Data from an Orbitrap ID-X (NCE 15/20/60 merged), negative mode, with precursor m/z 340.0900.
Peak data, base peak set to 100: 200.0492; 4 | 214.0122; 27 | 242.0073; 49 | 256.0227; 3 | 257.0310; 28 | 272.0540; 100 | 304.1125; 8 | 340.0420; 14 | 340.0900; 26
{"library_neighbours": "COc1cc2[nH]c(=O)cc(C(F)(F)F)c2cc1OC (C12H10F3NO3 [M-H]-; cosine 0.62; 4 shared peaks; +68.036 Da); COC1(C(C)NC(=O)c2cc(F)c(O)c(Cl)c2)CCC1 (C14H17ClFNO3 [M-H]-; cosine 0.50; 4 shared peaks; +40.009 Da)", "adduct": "[M+Cl]-", "neutral_mass": "305.1198", "formula": "C15H19N3O2S", "smiles": "CNC(=O)Cn1c(CO)cnc1SCc1ccccc1C"}
